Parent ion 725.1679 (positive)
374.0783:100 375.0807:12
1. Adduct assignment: [2M+Na]+
2. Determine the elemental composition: C15H17N3O5S
3. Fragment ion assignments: 374.0783 C15H17N3NaO5S+
4. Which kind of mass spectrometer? Bruker timsTOF Pro 2
5. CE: 60 eV
6. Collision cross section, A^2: 259.5
